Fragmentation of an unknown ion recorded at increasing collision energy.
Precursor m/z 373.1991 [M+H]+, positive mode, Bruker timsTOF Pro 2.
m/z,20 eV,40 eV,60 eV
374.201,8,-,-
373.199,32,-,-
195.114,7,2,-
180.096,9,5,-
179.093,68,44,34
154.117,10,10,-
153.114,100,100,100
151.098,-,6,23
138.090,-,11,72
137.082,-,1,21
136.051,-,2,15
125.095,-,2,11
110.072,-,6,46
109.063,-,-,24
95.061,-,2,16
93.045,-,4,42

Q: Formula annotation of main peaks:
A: 179.093 C8H11N4O+, 153.114 C7H13N4+, 151.098 C7H11N4+, 138.090 C8H12NO+, 137.082 C6H9N4+, 136.051 C6H6N3O+, 110.072 C5H8N3+, 95.061 C5H7N2+
Q: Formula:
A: C18H24N6O3
Q: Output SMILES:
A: COc1ccc(C2OCCC2NC(=O)Nc2cc(C)nnc2N(C)C)cn1
